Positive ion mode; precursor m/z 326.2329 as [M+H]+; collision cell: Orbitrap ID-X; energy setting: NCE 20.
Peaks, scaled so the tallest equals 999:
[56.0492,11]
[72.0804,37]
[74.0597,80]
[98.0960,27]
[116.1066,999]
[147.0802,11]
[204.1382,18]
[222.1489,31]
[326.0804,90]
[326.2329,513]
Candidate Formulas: C18H31NO4 (+1.0 ppm), C11H31N7O2S (-1.1 ppm), C19H27N5 (-3.1 ppm), C12H32N5O3P (+4.1 ppm); 7 CHNOPSFCl formulas within 5 ppm
Formula: C18H31NO4
Precursor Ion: C18H32NO4+
Fragments: 222.1489 C13H20NO2+, 116.1066 C6H14NO+, 74.0597 C3H8NO+, 72.0804 C4H10N+
Class: Benzene and substituted derivatives / Benzylethers
Smiles: CC(C)NCC(O)COc1ccc(COCCOC(C)C)cc1
Name: Bisoprolol
